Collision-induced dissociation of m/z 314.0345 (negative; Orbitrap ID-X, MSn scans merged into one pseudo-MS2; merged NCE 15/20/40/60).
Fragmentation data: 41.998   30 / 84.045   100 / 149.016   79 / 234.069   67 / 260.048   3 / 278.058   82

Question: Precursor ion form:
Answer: [M+Cl]-
Question: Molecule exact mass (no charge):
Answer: 279.0662
Question: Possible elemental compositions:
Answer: C9H15Cl2N5O (-1.0 ppm), C7H11ClFN7O2 (+1.5 ppm), C7H10F5N3O3 (+3.1 ppm), C14H14ClNO3 (-4.0 ppm), C7H13F4N3O2S (-4.9 ppm); 16 CHNOPSFCl formulas within 5 ppm
Question: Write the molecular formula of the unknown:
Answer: C14H14ClNO3
Question: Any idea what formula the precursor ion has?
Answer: C14H14Cl2NO3-
Question: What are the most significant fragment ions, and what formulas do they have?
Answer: 278.058 C14H13ClNO3-; 234.069 C13H13ClNO-; 149.016 C9H6Cl-; 84.045 C4H6NO-; 41.998 CNO-
Question: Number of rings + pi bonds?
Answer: 8
Question: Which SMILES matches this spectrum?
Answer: O=C(O)C1CC1C(=O)NC1CCc2c(Cl)cccc21
